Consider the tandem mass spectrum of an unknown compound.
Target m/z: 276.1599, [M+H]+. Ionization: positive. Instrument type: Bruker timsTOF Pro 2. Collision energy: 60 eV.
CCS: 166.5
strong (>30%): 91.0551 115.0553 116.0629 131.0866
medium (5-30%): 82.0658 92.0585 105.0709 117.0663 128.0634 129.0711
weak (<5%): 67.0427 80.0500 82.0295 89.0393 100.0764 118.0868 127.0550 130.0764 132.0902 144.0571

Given [M+H]+, one obtains M = 276.1599 - 1.0073 = 275.1526 Da.
Taking C16H21NO3 from the 9 candidates at 10 ppm (+1.7 ppm error, RDBE 7).
So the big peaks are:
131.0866 C10H11+, loss of C6H11NO3
129.0711 C10H9+, loss of C6H13NO3
128.0634 C10H8+, loss of C6H14NO3
116.0629 C9H8+, loss of C7H14NO3
115.0553 C9H7+, loss of C7H15NO3
105.0709 C8H9+, loss of C8H13NO3
91.0551 C7H7+, loss of C9H15NO3; benzyl/tropylium
82.0658 C5H8N+, loss of C11H14O3
80.0500 C5H6N+, loss of C11H16O3
Fragment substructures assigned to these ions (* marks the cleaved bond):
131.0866 *CC=Cc1ccc(C)cc1
129.0711 *CC=Cc1ccc(C)cc1
116.0629 *C=Cc1ccc(C)cc1
115.0553 *C=Cc1ccc(C)cc1
Note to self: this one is Cc1ccc(C=CCC(=O)N2CC(O)CC2CO)cc1, C16H21NO3.
